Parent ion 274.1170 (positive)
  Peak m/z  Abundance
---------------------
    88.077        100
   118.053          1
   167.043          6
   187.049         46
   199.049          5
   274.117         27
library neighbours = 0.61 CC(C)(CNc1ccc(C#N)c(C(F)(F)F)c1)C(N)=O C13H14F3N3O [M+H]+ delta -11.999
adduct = [M+H]+
candidate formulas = C12H14F3N3O (+3.0 ppm), C10H19N5S2 (+5.6 ppm), C14H15N3O3 (-5.9 ppm); 23 CHNOPSFCl formulas within 10 ppm
formula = C12H14F3N3O
smiles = CN(CCO)Cc1nc2cc(C(F)(F)F)ccc2[nH]1
instrument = Bruker timsTOF Pro 2
collision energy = 20/40/60 eV combined
ccs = 158.7
